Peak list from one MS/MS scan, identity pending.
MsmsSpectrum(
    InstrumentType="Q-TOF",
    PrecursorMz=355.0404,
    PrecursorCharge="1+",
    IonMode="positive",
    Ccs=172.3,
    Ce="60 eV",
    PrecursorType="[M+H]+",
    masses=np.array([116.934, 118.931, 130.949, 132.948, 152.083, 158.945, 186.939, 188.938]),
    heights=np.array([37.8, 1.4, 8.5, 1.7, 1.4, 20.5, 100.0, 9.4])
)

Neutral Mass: 354.0328
Precursor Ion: C13H16BrN4O3+
Formula: C13H15BrN4O3
Rdbe: 8
Smiles: Cc1oc(Br)cc1C(=O)N1CCCCC1c1nc(=O)[nH][nH]1
